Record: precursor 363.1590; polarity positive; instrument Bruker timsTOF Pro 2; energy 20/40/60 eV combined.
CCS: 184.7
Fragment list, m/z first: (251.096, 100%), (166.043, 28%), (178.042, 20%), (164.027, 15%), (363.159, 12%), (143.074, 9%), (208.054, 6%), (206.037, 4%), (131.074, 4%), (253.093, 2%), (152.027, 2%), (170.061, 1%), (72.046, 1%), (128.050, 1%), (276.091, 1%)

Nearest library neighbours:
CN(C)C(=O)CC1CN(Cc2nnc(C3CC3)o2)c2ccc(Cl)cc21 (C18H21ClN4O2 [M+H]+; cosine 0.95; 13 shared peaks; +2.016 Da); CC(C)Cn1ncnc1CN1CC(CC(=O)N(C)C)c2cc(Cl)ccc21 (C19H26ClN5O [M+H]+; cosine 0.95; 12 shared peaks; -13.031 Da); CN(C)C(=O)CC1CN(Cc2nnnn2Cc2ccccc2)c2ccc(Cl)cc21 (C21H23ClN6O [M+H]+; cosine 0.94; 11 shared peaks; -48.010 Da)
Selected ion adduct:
[M+H]+
Formula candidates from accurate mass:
C18H23ClN4O2 (+2.1 ppm), C17H31O2PS2 (+3.9 ppm), C11H20ClFN10O (+6.4 ppm); 87 CHNOPSFCl formulas within 10 ppm
Provide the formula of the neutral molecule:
C18H23ClN4O2
Connectivity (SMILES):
CC(C)c1nnc(CN2CC(CC(=O)N(C)C)c3cc(Cl)ccc32)o1
